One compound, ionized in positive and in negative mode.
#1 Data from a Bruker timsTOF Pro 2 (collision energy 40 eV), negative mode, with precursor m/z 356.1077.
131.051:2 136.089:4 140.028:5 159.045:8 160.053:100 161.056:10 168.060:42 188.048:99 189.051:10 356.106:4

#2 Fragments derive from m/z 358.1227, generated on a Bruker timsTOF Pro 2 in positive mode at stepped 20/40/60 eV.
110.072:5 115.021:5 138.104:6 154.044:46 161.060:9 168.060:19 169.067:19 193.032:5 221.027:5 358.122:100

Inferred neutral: 357.1150 from 356.1077 as [M-H]-, 357.1154 from 358.1227 as [M+H]+
FORMULA: C18H19N3O3S
FRAGMENTS: from the [M+H]+ precursor, 221.027 C11H9O3S+, 168.060 C7H10N3S+, 161.060 C10H9O2+, 154.044 C6H8N3S+, 138.104 C7H12N3+
SMILES: CCn1c(SCc2cc(=O)oc3c(C)c(O)ccc23)nnc1C1CC1
